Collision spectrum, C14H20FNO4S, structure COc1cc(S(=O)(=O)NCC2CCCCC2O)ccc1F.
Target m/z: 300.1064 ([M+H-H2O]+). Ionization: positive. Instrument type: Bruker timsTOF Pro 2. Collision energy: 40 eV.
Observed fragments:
No.,peak_mz,Int.
1,77.039,21
2,93.070,2
3,95.030,27
4,95.086,8
5,97.045,5
6,110.017,17
7,123.059,3
8,125.040,100
9,143.051,2
10,153.046,18
11,189.002,6
Collision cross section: 172.5
